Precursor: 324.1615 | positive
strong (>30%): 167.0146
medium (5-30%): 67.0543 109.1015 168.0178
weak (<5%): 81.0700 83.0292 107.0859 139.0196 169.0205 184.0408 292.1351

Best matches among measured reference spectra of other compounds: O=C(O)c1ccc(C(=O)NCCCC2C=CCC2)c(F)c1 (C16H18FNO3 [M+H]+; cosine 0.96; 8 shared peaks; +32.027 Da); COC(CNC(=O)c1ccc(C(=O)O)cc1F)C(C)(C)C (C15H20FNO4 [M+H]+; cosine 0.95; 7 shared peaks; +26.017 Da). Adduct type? [M+H]+. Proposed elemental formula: C17H22FNO4. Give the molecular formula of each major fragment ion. 167.0146 C8H4FO3+; 109.1015 C8H13+; 81.0700 C6H9+; 67.0543 C5H7+. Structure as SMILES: CCCC1(COC)CCCN1C(=O)c1ccc(C(=O)O)cc1F. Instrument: Bruker timsTOF Pro 2. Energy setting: 40 eV. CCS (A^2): 174.3.
